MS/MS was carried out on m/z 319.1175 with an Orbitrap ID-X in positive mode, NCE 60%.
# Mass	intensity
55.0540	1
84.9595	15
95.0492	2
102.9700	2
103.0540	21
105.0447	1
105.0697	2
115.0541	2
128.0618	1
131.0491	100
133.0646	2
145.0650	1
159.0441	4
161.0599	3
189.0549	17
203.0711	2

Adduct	[M+H]+
Neutral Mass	318.1103
Formula	C17H18O6
Groups	ester, ketone, methoxy, benzene ring
Name	Hainanmurpanin
Smiles	COc1ccc2ccc(=O)oc2c1C(OC(C)=O)C(=O)C(C)C
Main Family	Rutaceae
